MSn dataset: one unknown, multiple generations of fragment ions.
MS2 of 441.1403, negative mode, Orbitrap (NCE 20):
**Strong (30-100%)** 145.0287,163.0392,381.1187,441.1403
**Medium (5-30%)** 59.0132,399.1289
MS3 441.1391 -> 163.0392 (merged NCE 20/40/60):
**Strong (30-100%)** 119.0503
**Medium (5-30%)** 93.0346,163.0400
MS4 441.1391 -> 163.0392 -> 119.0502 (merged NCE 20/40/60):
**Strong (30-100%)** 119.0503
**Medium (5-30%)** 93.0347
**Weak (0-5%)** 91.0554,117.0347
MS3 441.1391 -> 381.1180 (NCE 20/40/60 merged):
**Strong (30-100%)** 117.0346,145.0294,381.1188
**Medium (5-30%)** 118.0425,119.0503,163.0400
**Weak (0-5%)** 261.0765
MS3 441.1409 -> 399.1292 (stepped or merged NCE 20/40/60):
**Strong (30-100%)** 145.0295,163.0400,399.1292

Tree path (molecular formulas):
C20H25O11- -(C11H18O8)-> C9H7O3- -(CO2)-> C8H7O-
C20H25O11- -(C2H4O2)-> C18H21O9-
C20H25O11- -(C2H2O)-> C18H23O10-
Question: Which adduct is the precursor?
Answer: [M-H]-
Question: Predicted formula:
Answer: C20H26O11
Question: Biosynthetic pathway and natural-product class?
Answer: Shikimates and Phenylpropanoids > Phenylpropanoids (C6-C3) > Cinnamic acids and derivatives
Question: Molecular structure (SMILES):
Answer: CC(=O)OCC(COC(=O)C=Cc1ccc(O)cc1)OC1OC(CO)C(O)C(O)C1O
Question: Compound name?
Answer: Regaloside B
Question: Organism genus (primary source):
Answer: Lilium
